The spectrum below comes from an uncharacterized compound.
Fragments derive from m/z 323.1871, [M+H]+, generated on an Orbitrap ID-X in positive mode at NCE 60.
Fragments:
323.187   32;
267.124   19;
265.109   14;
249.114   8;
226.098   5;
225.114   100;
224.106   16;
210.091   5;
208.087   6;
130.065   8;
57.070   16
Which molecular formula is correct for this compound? C19H22N4O. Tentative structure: Cc1c(-c2cccc(NC(=O)CC(C)(C)C)c2)nc2ncccn12.
